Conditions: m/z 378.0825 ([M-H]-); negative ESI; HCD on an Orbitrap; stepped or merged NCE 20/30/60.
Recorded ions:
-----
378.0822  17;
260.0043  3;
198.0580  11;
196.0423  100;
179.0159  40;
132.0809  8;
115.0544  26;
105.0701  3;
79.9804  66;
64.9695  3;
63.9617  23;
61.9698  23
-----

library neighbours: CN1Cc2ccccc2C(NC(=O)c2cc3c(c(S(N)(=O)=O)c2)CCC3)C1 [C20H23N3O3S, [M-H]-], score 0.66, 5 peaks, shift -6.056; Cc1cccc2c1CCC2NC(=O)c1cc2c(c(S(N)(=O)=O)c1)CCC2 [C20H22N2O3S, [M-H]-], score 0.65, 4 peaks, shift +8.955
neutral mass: 379.0912
candidate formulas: C13H19ClF5N3S (-2.8 ppm), C10H23ClN3O8P (-3.6 ppm), C18H21NO4S2 (-3.8 ppm); 71 CHNOPSFCl formulas within 5 ppm
formula: C18H21NO4S2
smiles: Cc1ccc(CCS(=O)(=O)NC2CS(=O)(=O)Cc3ccccc32)cc1
